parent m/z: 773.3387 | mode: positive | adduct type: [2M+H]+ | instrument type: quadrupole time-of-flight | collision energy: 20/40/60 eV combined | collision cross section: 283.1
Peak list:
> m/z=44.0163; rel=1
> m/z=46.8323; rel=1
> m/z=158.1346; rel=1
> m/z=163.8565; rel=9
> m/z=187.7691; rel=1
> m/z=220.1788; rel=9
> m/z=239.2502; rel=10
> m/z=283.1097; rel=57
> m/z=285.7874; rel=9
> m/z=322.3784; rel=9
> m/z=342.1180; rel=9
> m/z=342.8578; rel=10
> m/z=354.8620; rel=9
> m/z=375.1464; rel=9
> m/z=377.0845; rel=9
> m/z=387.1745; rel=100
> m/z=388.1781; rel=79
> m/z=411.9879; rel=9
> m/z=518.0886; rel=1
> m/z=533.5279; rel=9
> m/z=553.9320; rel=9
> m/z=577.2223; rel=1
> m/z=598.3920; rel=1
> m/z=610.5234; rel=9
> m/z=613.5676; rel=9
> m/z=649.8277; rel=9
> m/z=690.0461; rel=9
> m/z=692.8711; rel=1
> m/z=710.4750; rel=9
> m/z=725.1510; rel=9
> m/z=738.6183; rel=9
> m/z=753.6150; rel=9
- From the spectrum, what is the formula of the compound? C21H26N2O3S
- Output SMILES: c1(CS(C)(=O)=O)ccc(C(=O)NC2CCN(C(C)c3ccccc3)C2)cc1
